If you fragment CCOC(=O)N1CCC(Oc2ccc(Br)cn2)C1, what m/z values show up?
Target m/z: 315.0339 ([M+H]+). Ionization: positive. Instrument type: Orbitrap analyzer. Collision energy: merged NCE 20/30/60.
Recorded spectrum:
41.0384 = 30 (C3H5+)
68.0492 = 53 (C4H6N+)
70.0649 = 999 (C4H8N+)
98.0962 = 279 (C6H12N+)
114.0548 = 202 (C5H8NO2+)
142.0861 = 735 (C7H12NO2+)
173.9550 = 349 (C5H5BrNO+)
225.9866 = 88 (C9H9BrNO+)
225.9971 = 33
268.9923 = 208 (C10H10BrN2O2+)
315.0340 = 271 (C12H16BrN2O3+)
